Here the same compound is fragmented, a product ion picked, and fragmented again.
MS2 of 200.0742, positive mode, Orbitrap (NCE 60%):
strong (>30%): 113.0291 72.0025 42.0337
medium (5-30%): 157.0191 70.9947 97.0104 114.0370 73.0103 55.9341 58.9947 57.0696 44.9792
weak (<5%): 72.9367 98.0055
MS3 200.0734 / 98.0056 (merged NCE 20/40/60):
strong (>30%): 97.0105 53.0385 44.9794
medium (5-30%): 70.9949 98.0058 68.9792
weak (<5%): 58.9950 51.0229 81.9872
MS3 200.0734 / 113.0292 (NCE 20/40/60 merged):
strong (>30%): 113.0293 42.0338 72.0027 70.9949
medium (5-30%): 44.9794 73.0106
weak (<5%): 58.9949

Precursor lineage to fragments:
C9H14NO2S+, minus C5H10O2 gives C4H4NS+
C9H14NO2S+, minus C4H7O2 gives C5H7NS+
adduct	[M+H]+
formula	C9H13NO2S
smiles	C(c1nc(C)sc1C(=O)O)C(C)C
